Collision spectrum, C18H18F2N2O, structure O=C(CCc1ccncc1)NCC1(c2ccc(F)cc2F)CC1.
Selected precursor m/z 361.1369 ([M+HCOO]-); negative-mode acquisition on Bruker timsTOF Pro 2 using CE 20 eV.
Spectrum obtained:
strong (>30%): 132.045 [C8H6NO-] 162.072 [C10H9FN-] 295.125 [C18H16FN2O-]
medium (5-30%): 104.050 [C7H6N-]
weak (<5%): 147.049 [C9H6FN-] 298.072
Collision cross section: 193.5
